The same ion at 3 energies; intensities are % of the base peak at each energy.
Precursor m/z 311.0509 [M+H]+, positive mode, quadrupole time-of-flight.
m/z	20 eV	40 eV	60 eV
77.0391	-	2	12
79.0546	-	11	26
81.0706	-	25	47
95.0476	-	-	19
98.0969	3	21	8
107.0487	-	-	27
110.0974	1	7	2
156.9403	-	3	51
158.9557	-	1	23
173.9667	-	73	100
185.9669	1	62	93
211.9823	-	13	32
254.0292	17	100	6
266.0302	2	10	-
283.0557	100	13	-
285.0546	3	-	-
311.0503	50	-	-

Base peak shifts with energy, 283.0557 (C11H16BrN4+) first, then 173.9667 (C4H5BrN3+) at the top of the ramp.
Fragmentation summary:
283.0557 C11H16BrN4+; 254.0292 C10H13BrN3+; 211.9823 C7H7BrN3+; 185.9669 C5H5BrN3+; 173.9667 C4H5BrN3+; 158.9557 C4H4BrN2+; 156.9403 C4H2BrN2+; 107.0487 C7H7O+
Formula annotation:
C12H15BrN4O
In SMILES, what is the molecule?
O=C1CN(c2ncc(Br)cn2)C2CCCCC2N1
Compound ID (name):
4-(5-bromopyrimidin-2-yl)-decahydroquinoxalin-2-one
